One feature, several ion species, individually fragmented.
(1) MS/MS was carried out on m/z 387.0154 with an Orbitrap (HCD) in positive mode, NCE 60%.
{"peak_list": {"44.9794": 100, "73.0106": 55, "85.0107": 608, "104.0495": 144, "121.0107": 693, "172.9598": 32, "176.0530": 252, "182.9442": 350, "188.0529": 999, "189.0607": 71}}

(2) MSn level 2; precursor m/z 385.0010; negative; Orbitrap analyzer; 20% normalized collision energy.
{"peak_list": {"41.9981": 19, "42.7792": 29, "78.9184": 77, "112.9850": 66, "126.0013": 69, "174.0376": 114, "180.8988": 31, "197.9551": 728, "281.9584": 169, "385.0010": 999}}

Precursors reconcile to 386.0081 from 387.0154 as [M+H]+; 386.0083 from 385.0010 as [M-H]-.
- Write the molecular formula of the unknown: C18H15BrN2OS
- Product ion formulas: from the [M+H]+ precursor, 189.0607 C11H11NS+; 188.0529 C11H10NS+; 182.9442 C7H4BrO+; 176.0530 C10H10NS+; 104.0495 C7H6N+
- SMILES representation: Cc1nc(-c2ccccc2)sc1CNC(=O)c1cccc(Br)c1
